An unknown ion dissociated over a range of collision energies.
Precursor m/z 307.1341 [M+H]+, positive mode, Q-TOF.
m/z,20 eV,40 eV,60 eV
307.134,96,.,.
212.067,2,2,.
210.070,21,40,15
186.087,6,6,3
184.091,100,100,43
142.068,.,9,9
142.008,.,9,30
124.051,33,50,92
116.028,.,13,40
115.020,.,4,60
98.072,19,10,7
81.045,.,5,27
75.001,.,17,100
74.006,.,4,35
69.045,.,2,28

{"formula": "C13H18N6OS", "name": "1-[5-(cyclopentylmethyl)-1,3,4-thiadiazol-2-yl]-3-(1-methyl-1H-pyrazol-4-yl)urea", "smiles": "n1nc(CC2CCCC2)sc1NC(=O)Nc1cnn(C)c1"}
